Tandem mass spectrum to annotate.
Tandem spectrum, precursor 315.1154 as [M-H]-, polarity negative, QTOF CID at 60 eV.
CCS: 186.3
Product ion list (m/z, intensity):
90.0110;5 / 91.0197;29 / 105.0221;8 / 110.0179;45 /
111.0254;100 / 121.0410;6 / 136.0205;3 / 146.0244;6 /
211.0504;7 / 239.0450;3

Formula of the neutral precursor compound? C17H17FN2O3. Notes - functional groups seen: amide; phenol; benzene ring; pyridine; aryl fluoride. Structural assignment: O=C(NCc1ccnc(OCC2CC2)c1)c1ccc(O)cc1F.
